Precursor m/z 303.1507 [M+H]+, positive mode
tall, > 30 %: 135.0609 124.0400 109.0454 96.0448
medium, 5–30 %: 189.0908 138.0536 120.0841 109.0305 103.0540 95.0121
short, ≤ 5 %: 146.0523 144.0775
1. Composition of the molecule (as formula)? C17H19FN2O2
2. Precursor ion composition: C17H20FN2O2+
3. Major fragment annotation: 135.0609 C9H8F+, 124.0400 C6H6NO2+, 96.0448 C5H6NO+
4. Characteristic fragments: 109.0454 = fluorobenzyl
5. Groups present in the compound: amide; primary amine; benzene ring; pyrrolidine; furan; aryl fluoride
6. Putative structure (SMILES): NCc1cc(C(=O)N2CCCC2Cc2cccc(F)c2)co1
7. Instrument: Bruker timsTOF Pro 2
8. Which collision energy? 40 eV
9. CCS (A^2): 167.4
